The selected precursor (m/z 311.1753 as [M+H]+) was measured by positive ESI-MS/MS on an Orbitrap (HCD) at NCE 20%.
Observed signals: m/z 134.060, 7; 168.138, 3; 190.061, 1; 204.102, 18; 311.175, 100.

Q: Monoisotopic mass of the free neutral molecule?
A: 310.1681
Q: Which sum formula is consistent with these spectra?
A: C19H22N2O2
Q: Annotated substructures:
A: amide; benzene ring
Q: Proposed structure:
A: CN(C(=O)c1ccc(NC(=O)C(C)(C)C)cc1)c1ccccc1
Q: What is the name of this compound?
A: 4-[(2,2-dimethylpropanoyl)amino]-N-methyl-N-phenylbenzamide
